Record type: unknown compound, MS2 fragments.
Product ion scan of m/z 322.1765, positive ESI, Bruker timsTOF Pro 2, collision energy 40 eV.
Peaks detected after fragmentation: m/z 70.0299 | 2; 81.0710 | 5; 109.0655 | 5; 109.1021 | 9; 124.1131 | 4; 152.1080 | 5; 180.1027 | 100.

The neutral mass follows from [M+H]+ as 322.1765 - 1.0073 = 321.1692 Da.
25 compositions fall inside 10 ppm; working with C16H23N3O4 (+1.1 ppm; RDBE 7).
Fragment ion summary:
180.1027 C10H14NO2+, loss of C6H10N2O2
152.1080 C9H14NO+, loss of C7H10N2O3
124.1131 C8H14N+, loss of C8H10N2O4
109.0655 C7H9O+, loss of C9H15N3O3
81.0710 C6H9+, loss of C10H15N3O4
Fragment-to-structure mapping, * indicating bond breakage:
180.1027 *C(C)N1C(=O)C2CCCCC2C1=O
81.0710 *C1CCCCC1*
Everything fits CC(C(=O)NC1CCCNC1=O)N1C(=O)C2CCCCC2C1=O, a C16H23N3O4 molecule.
